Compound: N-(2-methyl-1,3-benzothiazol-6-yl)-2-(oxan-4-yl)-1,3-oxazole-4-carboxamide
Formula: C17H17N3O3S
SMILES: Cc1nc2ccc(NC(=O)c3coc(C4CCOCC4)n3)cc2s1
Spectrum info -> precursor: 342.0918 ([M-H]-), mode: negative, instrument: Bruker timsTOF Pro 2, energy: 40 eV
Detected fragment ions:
strong (>30%): 152.0715 [C8H10NO2-] 189.0123 [C9H5N2OS-] 342.0917 [C17H16N3O3S-]
medium (5-30%): 163.0341 [C8H7N2S-] 166.0748 [C8H10N2O2-] 187.0328 202.0448 [C10H8N3S-] 230.0392 [C11H8N3OS-] 245.0748 286.1022 [C15H16N3OS-] 298.1029 [C16H16N3OS-] 314.0969 [C16H16N3O2S-]
